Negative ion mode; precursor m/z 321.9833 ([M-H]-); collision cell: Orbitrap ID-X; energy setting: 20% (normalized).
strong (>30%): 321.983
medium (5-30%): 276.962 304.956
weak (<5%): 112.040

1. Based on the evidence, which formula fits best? C12H10BrN3O3
2. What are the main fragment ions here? 304.956 C12H6BrN2O3-; 276.962 C11H6BrN2O2-; 112.040 C5H6NO2-
3. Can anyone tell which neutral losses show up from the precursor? H3N (ammonia) to 304.956; CH3NO (formamide (or NH3 + CO)) to 276.962
4. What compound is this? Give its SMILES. O=C1CCC(N2Cc3cc(Br)cnc3C2=O)C(=O)N1
